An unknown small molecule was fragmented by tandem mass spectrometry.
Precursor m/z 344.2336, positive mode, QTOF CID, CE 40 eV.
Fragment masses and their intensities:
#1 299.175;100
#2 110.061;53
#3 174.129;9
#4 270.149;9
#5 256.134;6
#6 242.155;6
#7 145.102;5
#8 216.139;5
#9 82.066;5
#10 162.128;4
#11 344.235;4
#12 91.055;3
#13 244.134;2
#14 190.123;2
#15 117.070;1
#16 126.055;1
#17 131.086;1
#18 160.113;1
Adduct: [M+H]+
Formula: C20H29N3O2
Name: 4-(3-benzylpyrrolidine-1-carbonyl)-1-[2-(dimethylamino)ethyl]pyrrolidin-2-one
Smiles: CN(C)CCN1CC(C(=O)N2CCC(Cc3ccccc3)C2)CC1=O
